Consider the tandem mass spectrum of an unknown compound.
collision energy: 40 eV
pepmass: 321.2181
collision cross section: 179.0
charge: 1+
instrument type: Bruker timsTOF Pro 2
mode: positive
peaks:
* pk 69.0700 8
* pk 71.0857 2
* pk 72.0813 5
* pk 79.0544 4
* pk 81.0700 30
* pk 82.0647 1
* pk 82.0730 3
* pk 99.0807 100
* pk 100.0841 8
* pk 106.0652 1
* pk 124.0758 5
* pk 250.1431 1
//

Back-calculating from [M+H]+, 321.2181 - 1.0073 yields a neutral mass of 320.2108 Da.
Accurate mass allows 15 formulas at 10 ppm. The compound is C18H28N2O3 (+2.6 ppm, 6 rings plus double bonds).
Main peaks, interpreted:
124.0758 C7H10NO+, loss of C11H19NO2
99.0807 C6H11O+, loss of C12H18N2O2
81.0700 C6H9+, loss of C12H20N2O3
72.0813 C4H10N+, loss of C14H19NO3
69.0700 C5H9+, loss of C13H20N2O3
Identified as 4-methyl-N-[2-(5-methylfuran-2-yl)-2-(pyrrolidin-1-yl)ethyl]oxane-4-carboxamide (C18H28N2O3); SMILES: Cc1ccc(C(CNC(=O)C2(C)CCOCC2)N2CCCC2)o1
